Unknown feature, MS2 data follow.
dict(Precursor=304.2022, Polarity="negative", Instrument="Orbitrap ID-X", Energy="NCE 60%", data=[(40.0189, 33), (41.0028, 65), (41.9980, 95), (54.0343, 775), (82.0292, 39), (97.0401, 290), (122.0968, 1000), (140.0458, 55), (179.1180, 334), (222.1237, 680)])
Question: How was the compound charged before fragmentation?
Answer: [M-H]-
Question: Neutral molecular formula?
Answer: C17H27N3O2
Question: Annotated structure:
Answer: n1(C2CCCCC2)c(=O)cc(NC)n(C2CCCCC2)c1=O
